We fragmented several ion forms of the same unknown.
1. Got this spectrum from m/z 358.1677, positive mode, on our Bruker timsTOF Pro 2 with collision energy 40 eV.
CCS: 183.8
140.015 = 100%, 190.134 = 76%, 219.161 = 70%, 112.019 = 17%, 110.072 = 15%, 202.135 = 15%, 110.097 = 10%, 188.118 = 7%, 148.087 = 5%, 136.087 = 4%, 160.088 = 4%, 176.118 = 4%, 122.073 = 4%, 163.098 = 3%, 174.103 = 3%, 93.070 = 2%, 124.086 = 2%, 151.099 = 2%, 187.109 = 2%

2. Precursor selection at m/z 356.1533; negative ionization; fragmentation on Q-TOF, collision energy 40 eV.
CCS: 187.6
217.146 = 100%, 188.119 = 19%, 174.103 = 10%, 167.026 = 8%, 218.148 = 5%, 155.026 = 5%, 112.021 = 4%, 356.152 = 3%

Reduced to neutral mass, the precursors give 357.1604 from 358.1677 as [M+H]+; 357.1606 from 356.1533 as [M-H]-.
Based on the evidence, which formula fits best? C18H20FN5O2
Fragment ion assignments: from the [M+H]+ precursor, 190.134 C11H16N3+; 188.118 C11H14N3+; 140.015 C6H3FNO2+; 112.019 C5H3FNO+; 110.097 C7H12N+
Structure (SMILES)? C1(c2n[nH]c(C3CN(C(=O)c4cc(F)cnc4O)CC3C3CC3)n2)CC1
